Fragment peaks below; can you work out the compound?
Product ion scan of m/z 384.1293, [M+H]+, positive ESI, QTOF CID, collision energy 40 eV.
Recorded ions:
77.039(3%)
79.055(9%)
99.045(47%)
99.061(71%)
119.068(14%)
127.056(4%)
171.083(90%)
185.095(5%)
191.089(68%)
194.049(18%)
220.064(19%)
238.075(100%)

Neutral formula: C18H20ClF2N3O2. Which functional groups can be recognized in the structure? amide; alcohol; benzene ring; pyrazole; aryl chloride. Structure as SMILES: O=C(Nc1cc(-c2ccc(Cl)cc2)nn1CCO)C1CCC(F)(F)CC1.
